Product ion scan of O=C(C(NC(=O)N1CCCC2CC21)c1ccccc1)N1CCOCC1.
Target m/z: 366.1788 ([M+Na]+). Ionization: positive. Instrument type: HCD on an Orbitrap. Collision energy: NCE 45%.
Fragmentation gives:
+++, above 30% of base peak: m/z 176.107 [C11H14NO+] 251.115 [C14H16N2NaO+] 269.089 [C13H14N2NaO3+]
